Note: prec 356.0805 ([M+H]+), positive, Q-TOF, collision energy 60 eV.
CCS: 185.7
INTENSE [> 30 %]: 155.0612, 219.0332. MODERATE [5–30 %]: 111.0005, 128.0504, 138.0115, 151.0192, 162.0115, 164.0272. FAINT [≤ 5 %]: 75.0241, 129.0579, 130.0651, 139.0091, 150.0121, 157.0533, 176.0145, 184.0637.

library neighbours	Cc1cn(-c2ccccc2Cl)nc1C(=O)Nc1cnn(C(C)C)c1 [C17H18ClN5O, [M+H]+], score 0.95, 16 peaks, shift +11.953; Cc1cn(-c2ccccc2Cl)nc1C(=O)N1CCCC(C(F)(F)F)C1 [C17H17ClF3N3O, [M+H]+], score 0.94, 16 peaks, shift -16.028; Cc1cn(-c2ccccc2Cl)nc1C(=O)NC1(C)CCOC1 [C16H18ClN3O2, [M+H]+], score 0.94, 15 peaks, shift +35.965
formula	C18H14ClN3O3
fragments	219.0332 C11H8ClN2O+; 162.0115 C9H5ClN+; 155.0612 C10H7N2+; 111.0005 C6H4Cl+; 75.0241 C6H3+
groups	amide, benzene ring, pyrazole, aryl chloride
smiles	Cc1cn(-c2ccccc2Cl)nc1C(=O)Nc1ccc2c(c1)OCO2
